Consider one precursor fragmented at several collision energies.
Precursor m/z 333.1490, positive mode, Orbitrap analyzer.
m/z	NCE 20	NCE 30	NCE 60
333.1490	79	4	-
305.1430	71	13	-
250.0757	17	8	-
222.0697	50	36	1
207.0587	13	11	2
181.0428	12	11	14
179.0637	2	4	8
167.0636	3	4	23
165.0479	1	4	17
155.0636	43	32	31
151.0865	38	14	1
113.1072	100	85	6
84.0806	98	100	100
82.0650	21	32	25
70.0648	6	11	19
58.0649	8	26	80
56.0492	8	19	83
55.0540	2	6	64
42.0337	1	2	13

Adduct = [M+H]+
Fragments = 250.0757 C10H12N5OS+; 181.0428 C8H9N2OS+; 165.0479 C8H9N2S+; 155.0636 C7H11N2S+; 84.0806 C5H10N+; 82.0650 C5H8N+; 70.0648 C4H8N+; 58.0649 C3H8N+
Formula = C15H20N6OS
Smiles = O=C(Nc1nc2c(s1)CCCC2)c1cn(C2CCNCC2)nn1
